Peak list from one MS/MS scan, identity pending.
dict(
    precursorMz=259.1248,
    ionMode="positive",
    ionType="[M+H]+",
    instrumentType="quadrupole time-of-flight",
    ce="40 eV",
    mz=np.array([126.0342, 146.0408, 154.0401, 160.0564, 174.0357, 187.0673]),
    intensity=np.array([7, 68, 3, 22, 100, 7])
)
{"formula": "C15H15FN2O", "groups": "amide; benzene ring; pyridine; aryl fluoride", "smiles": "CN(CC1CC1)C(=O)c1cc(F)cc2cccnc12"}
